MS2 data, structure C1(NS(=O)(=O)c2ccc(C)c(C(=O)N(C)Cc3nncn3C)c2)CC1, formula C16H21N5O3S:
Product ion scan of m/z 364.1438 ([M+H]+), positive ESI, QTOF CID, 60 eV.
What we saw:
"118.042","100"
"90.046","74" = C7H6+
"130.066","49" = C9H8N+
"89.039","44" = C7H5+
"91.054","36" = C7H7+
"128.063","18"
"115.055","12"
"129.070","12"
"164.017","12" = C8H6NOS+
"117.063","11"
"144.082","9" = C10H10N+
"127.054","9"
"116.062","8"
"107.050","7"
"131.086","7"
"77.039","7" = C6H5+
"137.006","6" = C7H5OS+
"146.096","6" = C10H12N+
"183.011","6" = C8H7O3S+
"109.011","6" = C6H5S+
Collision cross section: 181.5
